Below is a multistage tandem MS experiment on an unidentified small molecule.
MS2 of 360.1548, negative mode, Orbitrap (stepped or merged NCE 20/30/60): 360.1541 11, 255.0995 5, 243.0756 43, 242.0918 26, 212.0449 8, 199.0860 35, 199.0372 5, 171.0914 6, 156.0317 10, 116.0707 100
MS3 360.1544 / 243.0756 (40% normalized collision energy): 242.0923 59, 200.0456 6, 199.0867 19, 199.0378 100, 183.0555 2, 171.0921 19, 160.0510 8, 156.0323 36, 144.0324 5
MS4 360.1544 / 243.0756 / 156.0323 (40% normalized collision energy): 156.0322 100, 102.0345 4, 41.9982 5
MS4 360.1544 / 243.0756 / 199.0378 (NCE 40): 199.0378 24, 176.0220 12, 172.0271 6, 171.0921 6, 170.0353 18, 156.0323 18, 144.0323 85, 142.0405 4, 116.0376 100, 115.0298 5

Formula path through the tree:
C18H22N3O5-, minus C5H11NO2 gives C13H11N2O3-, minus C4H7O2 gives C9H4N2O-
Q: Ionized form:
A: [M-H]-
Q: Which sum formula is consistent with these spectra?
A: C18H23N3O5
Q: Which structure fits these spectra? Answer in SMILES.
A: CC(C)C(NC(=O)C(C(C)C)n1c(=O)[nH]c2ccccc2c1=O)C(=O)O
Q: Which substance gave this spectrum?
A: (S)-2-((S)-2-(2,4-dioxo-1,2-dihydroquinazolin-3(4H)-yl)-3-methylbutanamido)-3-methylbutanoic acid
